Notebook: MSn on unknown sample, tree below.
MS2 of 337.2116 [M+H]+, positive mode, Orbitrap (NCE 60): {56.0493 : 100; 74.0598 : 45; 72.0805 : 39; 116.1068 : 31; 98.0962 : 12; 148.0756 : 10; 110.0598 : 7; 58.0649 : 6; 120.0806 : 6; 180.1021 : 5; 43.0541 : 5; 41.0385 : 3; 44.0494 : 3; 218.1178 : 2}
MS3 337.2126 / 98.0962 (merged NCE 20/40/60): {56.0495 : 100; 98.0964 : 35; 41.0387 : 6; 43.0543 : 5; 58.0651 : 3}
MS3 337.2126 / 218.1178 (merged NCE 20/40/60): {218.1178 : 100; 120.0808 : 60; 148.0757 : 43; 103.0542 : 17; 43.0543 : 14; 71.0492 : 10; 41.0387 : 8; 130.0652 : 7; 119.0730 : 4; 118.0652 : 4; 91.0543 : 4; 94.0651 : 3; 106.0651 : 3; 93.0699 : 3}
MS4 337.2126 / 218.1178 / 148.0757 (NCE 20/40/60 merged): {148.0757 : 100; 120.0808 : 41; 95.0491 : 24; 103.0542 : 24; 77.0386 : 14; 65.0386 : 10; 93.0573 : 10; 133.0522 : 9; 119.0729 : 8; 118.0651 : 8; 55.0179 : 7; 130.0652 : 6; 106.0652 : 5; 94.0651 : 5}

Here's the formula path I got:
C18H29N2O4+, minus C12H17NO4 gives C6H12N+
C18H29N2O4+, minus C5H13NO2 gives C13H16NO2+, minus C4H6O gives C9H10NO+
Predicted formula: C18H28N2O4. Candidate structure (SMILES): CCCC(=O)Nc1ccc(OCC(O)CNC(C)C)c(C(C)=O)c1. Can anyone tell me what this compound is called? acebutolol.
